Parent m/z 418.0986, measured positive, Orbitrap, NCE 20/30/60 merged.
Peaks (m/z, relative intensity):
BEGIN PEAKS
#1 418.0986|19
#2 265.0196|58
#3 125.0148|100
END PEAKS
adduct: [M+H]+
formula: C20H20ClN3O3S
fragments: 265.0196 C12H10ClN2OS+; 125.0148 C7H6Cl+
diagnostic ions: 125.0148 = chlorobenzyl
smiles: COc1ccc(NC(=O)CSc2nccn2Cc2ccc(Cl)cc2)c(OC)c1
